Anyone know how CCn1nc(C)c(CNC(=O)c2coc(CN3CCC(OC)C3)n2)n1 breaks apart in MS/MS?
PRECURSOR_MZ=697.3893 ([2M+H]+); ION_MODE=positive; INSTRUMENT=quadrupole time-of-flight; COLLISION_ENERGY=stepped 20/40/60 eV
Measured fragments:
• {114.092, 24%} (C6H12NO+)
• {124.088, 11%} (C6H10N3+)
• {224.103, 3%} (C10H14N3O3+)
• {331.188, 2%} (C16H23N6O2+)
• {349.199, 100%} (C16H25N6O3+)
CCS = 249.6
